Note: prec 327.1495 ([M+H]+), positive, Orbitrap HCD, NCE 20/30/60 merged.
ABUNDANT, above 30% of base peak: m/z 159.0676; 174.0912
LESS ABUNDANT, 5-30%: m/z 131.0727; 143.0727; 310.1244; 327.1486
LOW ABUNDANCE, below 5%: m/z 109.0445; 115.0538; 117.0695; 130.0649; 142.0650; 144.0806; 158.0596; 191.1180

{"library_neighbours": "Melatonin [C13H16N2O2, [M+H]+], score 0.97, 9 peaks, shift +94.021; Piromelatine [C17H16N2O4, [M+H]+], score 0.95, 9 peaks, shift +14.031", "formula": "C19H19FN2O2", "neutral_losses": "H3N (ammonia) to 310.1244", "diagnostic_ions": "109.0445 = fluorobenzyl", "smiles": "O(C)c1ccc2[nH]cc(CCNC(=O)Cc3ccc(F)cc3)c2c1"}
